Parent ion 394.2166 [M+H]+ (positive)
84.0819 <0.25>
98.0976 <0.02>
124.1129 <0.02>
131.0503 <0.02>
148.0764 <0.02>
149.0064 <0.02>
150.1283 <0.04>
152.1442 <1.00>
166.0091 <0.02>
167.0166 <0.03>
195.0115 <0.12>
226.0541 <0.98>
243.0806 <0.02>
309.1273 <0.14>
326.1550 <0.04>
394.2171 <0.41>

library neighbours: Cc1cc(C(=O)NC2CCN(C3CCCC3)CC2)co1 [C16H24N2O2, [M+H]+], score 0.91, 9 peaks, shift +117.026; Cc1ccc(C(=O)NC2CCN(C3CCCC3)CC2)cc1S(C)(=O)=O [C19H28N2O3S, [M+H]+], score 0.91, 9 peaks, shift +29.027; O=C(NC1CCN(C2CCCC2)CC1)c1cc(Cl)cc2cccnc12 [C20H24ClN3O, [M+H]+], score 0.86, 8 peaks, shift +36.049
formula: C20H31N3O3S
fragments: 326.1550 C15H24N3O3S+; 309.1273 C15H21N2O3S+; 226.0541 C10H12NO3S+; 195.0115 C9H7O3S+; 152.1442 C10H18N+; 150.1283 C10H16N+; 84.0819 C5H10N+
diagnostic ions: 84.0819 = tetrahydropyridinium (piperidine type)
rdbe: 7
smiles: CNS(=O)(=O)c1cc(C(=O)NC2CCN(C3CCCC3)CC2)cc(C)c1C
name: N-(1-cyclopentylpiperidin-4-yl)-3,4-dimethyl-5-(methylsulfamoyl)benzamide
instrument: Bruker timsTOF Pro 2
collision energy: 40 eV
ccs: 204.6
